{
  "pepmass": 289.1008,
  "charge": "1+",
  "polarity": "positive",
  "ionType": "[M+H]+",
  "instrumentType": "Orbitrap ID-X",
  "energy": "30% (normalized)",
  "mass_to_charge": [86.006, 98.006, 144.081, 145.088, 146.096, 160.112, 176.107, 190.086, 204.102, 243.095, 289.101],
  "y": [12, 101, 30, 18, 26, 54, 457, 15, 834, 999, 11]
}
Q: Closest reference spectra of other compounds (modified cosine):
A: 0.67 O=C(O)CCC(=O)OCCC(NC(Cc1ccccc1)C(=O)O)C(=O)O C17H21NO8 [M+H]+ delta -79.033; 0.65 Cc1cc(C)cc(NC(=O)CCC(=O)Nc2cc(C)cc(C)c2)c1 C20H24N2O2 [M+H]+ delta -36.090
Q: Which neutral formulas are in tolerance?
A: C15H16N2O2S (+1.0 ppm), C10H19F3N2S2 (-2.3 ppm), C13H18FO4P (+2.9 ppm), C12H20ClF3S (+3.1 ppm), C12H14F2N2O4 (+4.7 ppm); 21 CHNOPSFCl formulas within 5 ppm
Q: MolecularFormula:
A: C15H16N2O2S
Q: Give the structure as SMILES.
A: Cc1cccc2c1CCN(Cc1nccs1)C2C(=O)O
